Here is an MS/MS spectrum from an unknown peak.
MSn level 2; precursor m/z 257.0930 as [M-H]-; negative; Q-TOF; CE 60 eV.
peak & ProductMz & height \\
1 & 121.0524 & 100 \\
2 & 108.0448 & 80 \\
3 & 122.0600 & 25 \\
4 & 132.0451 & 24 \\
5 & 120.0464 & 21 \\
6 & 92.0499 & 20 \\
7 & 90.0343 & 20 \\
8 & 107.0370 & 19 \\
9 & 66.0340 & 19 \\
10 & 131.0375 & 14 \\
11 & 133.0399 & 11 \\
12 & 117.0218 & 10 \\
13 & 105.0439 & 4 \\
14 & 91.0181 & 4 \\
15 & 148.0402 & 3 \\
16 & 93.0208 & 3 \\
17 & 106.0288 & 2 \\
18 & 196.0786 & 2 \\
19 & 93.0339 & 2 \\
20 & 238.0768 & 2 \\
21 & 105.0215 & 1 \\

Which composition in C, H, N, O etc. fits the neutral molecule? C14H14N2O3. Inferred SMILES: Cc1ccc(C(=O)Nc2ccc(O)cc2C)c(=O)[nH]1. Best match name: N-(4-hydroxy-2-methylphenyl)-6-methyl-2-oxo-1,2-dihydropyridine-3-carboxamide.
